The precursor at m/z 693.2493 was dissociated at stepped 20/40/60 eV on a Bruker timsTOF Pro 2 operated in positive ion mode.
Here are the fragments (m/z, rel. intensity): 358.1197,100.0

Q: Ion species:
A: [2M+Na]+
Q: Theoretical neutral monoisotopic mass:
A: 335.1304
Q: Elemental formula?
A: C16H21N3O3S
Q: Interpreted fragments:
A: 358.1197 C16H21N3NaO3S+
